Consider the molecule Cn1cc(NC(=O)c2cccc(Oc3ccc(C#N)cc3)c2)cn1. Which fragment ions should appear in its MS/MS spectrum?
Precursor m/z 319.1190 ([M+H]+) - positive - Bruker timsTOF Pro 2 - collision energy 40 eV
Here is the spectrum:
TALL, >30%	166.066	222.056
MEDIUM, 5-30%	96.056	139.054	140.050	194.061
SHORT, <5%	167.047	233.073
